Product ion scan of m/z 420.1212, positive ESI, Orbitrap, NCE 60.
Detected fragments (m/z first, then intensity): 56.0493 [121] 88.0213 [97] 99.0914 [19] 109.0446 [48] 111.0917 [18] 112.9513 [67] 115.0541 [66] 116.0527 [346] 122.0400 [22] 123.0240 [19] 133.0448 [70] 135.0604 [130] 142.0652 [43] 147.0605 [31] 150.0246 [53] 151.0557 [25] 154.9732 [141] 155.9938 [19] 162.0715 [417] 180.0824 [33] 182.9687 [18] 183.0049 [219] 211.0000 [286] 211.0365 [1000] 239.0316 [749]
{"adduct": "[M+H]+", "neutral_mass": "419.1137", "precursor_ion": "C20H23FN3O2S2+", "fragments": "183.0049 C7H7N2S2+; 162.0715 C10H9FN+; 154.9732 C5H3N2S2+; 135.0604 C9H8F+; 133.0448 C9H6F+; 115.0541 C9H7+; 109.0446 C7H6F+; 56.0493 C3H6N+", "diagnostic_ions": "109.0446 = fluorobenzyl", "formula": "C20H22FN3O2S2", "rdbe": "11", "groups": "amide, alcohol, aniline nitrogen, benzene ring, pyrrolidine, thiophene, thiazole", "smiles": "CCN(CC)c1nc2sc(C(=O)N3CCC(O)(c4ccc(F)cc4)C3)cc2s1"}
